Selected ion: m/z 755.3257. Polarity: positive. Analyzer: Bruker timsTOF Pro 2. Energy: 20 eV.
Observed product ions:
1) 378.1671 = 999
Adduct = [2M+H]+
Formula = C18H23N3O6
Fragments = 378.1671 C18H24N3O6+
